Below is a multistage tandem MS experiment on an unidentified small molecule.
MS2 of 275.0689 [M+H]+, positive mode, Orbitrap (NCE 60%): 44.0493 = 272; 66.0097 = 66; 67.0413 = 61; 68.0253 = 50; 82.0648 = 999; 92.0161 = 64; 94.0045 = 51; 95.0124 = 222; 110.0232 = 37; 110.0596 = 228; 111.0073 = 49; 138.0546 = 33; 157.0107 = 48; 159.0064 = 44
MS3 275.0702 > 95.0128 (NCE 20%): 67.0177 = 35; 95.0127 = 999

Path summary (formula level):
C10H15N2O5S+ -(C5H12N2O3S)-> C5H3O2+
FORMULA: C10H14N2O5S
SMILES: CN(C)S(=O)(=O)c1ccc(C(=O)N2CC(O)C2)o1
